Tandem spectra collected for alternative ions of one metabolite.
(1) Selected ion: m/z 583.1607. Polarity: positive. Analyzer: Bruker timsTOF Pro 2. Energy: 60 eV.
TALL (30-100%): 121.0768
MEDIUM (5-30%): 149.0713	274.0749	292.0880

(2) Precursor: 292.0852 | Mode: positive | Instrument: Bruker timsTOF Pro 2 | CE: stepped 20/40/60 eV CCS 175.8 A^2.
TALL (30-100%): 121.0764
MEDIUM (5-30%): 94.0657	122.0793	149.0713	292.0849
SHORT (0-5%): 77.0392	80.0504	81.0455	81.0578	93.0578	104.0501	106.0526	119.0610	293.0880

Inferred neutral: 291.0767 from 583.1607 as [2M+H]+, 291.0779 from 292.0852 as [M+H]+
{"formula": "C14H14ClN3O2", "fragments": "from the [M+H]+ precursor, 149.0713 C8H9N2O+, 121.0764 C7H9N2+, 94.0657 C6H8N+, 81.0455 C4H5N2+, 77.0392 C6H5+", "smiles": "O=C(Nc1ccc(O)c(Cl)c1)C1CCc2cn[nH]c2C1", "name": "N-(3-chloro-4-hydroxyphenyl)-4,5,6,7-tetrahydro-1H-indazole-6-carboxamide"}
